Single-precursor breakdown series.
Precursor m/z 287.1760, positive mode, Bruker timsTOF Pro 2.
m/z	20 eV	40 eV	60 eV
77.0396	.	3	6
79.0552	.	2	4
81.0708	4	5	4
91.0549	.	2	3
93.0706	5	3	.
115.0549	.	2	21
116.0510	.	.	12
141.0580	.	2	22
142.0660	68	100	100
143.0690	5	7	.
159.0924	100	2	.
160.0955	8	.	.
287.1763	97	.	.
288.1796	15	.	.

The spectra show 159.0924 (C10H11N2+) as the strongest signal at low energy, with 142.0660 (C10H8N+) taking its place at high energy.
Adduct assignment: [M+H]+. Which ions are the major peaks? 159.0924 C10H11N2+, 142.0660 C10H8N+, 141.0580 C10H7N+. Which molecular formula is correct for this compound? C17H22N2O2. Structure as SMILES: OCCC1(NCc2cccc3cccnc23)CCOCC1. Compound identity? 2-(4-{[(quinolin-8-yl)methyl]amino}oxan-4-yl)ethan-1-ol.
